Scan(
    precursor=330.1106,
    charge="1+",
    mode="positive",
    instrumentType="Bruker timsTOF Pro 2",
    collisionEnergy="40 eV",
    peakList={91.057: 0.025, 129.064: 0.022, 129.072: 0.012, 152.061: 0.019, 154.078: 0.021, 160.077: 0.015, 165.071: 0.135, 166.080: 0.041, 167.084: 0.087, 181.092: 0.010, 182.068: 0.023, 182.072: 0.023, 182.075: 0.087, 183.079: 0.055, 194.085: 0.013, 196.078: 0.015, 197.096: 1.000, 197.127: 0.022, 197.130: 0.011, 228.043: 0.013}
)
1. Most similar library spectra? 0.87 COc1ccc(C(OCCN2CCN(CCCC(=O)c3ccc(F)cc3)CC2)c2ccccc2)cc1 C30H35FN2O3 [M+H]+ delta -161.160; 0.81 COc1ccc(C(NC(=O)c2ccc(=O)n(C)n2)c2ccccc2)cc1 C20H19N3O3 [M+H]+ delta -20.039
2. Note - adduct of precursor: [M+Na]+
3. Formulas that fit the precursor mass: C19H17NO3 (+1.7 ppm), C12H22NO6P (+9.5 ppm), C17H16F3NO (+9.7 ppm); 37 CHNOPSFCl formulas within 10 ppm
4. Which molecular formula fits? C19H17NO3
5. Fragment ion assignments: 197.096 C14H13O+, 166.080 C13H10+, 165.071 C13H9+
6. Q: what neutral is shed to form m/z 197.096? C5H4NNaO2
7. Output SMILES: COc1ccc(C(NC(=O)c2ccco2)c2ccccc2)cc1
